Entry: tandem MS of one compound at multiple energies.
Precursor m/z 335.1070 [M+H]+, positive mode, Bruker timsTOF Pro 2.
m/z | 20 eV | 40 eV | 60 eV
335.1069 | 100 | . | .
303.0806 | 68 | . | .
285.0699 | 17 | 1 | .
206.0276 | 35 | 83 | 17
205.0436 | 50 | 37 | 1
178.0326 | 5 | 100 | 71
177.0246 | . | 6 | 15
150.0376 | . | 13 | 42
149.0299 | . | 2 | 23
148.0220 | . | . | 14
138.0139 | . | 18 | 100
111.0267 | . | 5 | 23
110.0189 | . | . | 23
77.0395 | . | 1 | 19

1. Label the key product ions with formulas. 303.0806 C15H15N2O3S+, 285.0699 C15H13N2O2S+, 206.0276 C10H8NO2S+, 205.0436 C10H9N2OS+, 178.0326 C9H8NOS+, 177.0246 C9H7NOS+, 150.0376 C8H8NS+, 149.0299 C8H7NS+
2. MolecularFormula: C16H18N2O4S
3. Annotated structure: COC(=O)C1(CNC(=O)Cc2nc(-c3ccco3)c(C)s2)CC1
